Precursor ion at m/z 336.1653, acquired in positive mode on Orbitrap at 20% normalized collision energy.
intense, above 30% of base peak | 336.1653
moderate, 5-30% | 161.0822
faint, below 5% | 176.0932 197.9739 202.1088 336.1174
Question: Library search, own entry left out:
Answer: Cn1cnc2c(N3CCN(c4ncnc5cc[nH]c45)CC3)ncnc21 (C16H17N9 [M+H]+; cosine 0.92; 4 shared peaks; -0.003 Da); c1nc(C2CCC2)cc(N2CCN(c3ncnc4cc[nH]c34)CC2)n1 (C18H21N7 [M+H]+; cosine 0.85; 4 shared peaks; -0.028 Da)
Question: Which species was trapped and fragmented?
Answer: [M+NH4]+
Question: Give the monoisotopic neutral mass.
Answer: 318.1328
Question: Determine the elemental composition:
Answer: C15H18N4O4
Question: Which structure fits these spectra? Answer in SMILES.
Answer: CCOC(=O)c1ccc(Oc2nc(OC)nc(N(C)C)n2)cc1
